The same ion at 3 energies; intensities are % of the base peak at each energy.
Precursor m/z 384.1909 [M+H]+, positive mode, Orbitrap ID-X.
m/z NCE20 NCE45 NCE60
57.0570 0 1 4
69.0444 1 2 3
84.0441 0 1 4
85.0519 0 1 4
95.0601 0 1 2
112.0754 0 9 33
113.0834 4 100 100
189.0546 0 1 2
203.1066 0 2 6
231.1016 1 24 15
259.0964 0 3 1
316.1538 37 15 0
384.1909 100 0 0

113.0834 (C6H11NO+) becomes the base peak at high energy, while 384.1909 (C21H26N3O4+) holds that role at low energy.
Best-fit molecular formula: C21H25N3O4
Annotation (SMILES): CCCc1cc(=O)oc2cc(OC(C)C(=O)NCCCn3ccnc3)ccc12
